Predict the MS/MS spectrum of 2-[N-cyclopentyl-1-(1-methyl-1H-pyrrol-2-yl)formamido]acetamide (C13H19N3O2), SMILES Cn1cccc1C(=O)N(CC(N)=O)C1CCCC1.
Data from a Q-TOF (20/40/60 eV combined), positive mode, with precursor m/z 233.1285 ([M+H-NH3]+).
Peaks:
- 30-100%: 108.0447
- 5-30%: 80.0495,94.0653
- 0-5%: 233.1283
CCS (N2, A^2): 150.7
